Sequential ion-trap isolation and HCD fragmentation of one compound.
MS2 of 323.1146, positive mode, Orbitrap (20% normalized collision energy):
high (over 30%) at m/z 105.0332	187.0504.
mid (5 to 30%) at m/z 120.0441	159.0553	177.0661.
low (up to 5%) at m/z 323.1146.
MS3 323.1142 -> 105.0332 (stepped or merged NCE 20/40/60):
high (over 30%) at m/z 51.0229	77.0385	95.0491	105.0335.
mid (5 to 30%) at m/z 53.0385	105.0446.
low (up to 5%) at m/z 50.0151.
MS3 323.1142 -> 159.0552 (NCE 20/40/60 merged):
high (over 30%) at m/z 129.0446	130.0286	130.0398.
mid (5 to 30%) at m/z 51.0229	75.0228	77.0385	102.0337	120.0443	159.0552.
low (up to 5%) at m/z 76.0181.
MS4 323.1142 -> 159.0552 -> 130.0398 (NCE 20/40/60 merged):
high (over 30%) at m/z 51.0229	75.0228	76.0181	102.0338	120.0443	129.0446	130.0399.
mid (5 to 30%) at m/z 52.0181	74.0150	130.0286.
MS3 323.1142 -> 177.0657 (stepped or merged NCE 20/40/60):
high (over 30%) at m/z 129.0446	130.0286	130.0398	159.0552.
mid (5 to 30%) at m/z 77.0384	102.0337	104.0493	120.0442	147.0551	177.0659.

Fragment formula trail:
C17H15N4O3+ -(C10H10N4O2)-> C7H5O+
C17H15N4O3+ -(C8H8N2O2)-> C9H7N2O+
C17H15N4O3+ -(C8H6N2O)-> C9H9N2O2+
{"adduct": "[M+H]+", "formula": "C17H14N4O3", "smiles": "c1ccccc1C(=O)NNC(=O)Cn1cnc2ccccc2c1=O"}
